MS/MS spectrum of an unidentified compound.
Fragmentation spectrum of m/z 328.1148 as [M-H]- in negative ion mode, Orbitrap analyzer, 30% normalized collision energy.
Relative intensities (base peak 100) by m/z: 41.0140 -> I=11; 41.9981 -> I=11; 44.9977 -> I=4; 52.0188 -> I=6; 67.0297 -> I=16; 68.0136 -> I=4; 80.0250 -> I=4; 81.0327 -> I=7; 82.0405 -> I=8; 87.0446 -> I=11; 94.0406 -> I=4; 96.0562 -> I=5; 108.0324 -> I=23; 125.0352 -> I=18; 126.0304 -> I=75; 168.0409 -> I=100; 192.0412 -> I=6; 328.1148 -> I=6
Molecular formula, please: C13H19N3O7. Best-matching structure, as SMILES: CC(C)C(=O)OCC1OC(n2ccc(NO)nc2=O)C(O)C1O.
